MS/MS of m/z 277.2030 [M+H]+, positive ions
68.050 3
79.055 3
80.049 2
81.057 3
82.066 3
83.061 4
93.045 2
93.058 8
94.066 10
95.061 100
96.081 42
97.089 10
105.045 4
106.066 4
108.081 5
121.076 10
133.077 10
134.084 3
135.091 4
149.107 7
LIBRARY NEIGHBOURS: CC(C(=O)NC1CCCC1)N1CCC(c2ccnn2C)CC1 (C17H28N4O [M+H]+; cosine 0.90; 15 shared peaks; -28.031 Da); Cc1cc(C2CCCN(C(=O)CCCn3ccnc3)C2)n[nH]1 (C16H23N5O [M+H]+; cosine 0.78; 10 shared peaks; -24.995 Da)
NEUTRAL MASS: 276.1950
CANDIDATE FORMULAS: C15H24N4O (+2.6 ppm), C13H29N2O2P (-3.4 ppm), C14H29ClN2O (-4.0 ppm), C8H21FN10 (+8.2 ppm); 8 CHNOPSFCl formulas within 10 ppm
FORMULA: C15H24N4O
FRAGMENTS: 121.076 C7H9N2+; 96.081 C6H10N+; 95.061 C5H7N2+
SMILES: CC(C(=O)NC1CC1)N1CCC(c2ccnn2C)CC1
INSTRUMENT: Bruker timsTOF Pro 2
COLLISION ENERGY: 60 eV
CCS: 169.8
